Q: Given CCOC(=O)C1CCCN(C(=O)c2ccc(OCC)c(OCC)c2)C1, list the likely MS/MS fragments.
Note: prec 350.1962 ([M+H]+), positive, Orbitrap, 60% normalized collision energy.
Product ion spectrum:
over 30%: m/z 137.0230 [C7H5O3+] 165.0543 [C9H9O3+]
5 to 30%: m/z 193.0857 [C11H13O3+]
up to 5%: m/z 81.0331 [C5H5O+] 127.0386 [C6H7O3+]
